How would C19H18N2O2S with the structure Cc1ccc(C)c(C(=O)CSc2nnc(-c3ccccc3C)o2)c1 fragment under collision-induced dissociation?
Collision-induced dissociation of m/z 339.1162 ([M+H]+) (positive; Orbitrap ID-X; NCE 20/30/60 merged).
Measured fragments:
m/z Int. assignment
91.0539 0.23 C7H7+
105.0695 0.10 C8H9+
116.0491 0.42
117.0569 0.57
119.0489 0.09 C8H7O+
133.0646 0.38 C9H9O+
134.0598 0.11
147.0803 0.15 C10H11O+
151.0575 0.09 C9H11S+
159.0552 1.00 C9H7N2O+
173.0711 0.08
339.1165 0.59 C19H19N2O2S+
